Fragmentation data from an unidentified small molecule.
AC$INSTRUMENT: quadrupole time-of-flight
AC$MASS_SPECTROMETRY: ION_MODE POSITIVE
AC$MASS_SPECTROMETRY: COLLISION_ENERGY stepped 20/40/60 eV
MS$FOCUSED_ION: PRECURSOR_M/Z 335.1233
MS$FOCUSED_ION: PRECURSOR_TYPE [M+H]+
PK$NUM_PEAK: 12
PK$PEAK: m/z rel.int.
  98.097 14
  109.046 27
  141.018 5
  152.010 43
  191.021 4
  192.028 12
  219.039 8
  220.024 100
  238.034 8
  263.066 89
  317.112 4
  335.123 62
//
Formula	C17H19FN2O2S
Groups	amide, benzene ring, morpholine, thiazole, aryl fluoride
Smiles	CC1(C)CN(C(=O)c2csc(Cc3ccccc3F)n2)CCO1
